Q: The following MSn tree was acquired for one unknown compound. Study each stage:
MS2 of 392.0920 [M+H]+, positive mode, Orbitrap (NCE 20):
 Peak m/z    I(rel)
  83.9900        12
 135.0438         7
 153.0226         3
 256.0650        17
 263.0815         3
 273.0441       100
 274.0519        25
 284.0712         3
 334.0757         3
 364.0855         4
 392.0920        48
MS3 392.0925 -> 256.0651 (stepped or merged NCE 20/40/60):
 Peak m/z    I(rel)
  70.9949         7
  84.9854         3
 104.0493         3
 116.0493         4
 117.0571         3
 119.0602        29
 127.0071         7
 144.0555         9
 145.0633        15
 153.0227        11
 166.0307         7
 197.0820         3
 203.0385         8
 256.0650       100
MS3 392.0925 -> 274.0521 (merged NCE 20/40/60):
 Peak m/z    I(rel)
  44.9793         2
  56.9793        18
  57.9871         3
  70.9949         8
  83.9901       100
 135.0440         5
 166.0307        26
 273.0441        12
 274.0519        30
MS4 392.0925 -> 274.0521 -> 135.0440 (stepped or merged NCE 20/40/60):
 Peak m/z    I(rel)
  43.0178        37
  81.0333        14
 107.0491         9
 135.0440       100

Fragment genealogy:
C18H14N7O2S+ -(C6H4N3)-> C12H10N4O2S+ -(C4H3N4S)-> C8H7O2+
{"formula": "C18H13N7O2S", "smiles": "c1cccc2c1nnn2Cc1nnc2sc(C3COc4ccccc4O3)nn12"}
